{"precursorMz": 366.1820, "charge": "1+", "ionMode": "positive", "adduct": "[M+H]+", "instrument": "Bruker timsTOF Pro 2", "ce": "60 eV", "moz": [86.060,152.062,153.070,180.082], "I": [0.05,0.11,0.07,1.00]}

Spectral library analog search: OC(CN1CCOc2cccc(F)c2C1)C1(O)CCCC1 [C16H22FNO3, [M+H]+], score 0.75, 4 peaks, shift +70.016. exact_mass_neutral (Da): 365.1739. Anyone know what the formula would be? C21H23N3O3. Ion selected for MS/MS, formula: C21H24N3O3+. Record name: 2-{4-[3-(9H-carbazol-9-yl)propanoyl]morpholin-3-yl}acetamide. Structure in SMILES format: NC(=O)CC1COCCN1C(=O)CCn1c2ccccc2c2ccccc21.
